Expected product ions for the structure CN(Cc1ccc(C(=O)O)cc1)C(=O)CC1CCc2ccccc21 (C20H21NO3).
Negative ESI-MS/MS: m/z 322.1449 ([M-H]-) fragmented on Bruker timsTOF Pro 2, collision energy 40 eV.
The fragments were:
188.1077 100
77.0405 8
115.0555 6
146.0606 3
129.0720 2
162.0918 2
CCS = 191.3
